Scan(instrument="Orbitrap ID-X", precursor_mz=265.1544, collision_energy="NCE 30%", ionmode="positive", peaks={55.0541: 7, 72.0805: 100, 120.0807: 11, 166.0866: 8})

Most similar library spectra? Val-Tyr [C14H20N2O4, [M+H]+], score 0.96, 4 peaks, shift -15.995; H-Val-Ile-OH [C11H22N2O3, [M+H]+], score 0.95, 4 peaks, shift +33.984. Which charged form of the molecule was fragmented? [M+H]+. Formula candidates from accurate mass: C14H20N2O3 (-1.0 ppm), C9H21ClN6O (+2.2 ppm), C7H17FN8O2 (+4.8 ppm); 6 CHNOPSFCl formulas within 5 ppm. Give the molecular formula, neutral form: C14H20N2O3. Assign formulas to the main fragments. 166.0866 C9H12NO2+, 120.0807 C8H10N+, 72.0805 C4H10N+, 55.0541 C4H7+. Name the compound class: Amino acids, peptides, and analogues. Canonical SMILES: CC(C)C(N)C(=O)NC(Cc1ccccc1)C(=O)O. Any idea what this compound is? H-val-phe-oh.
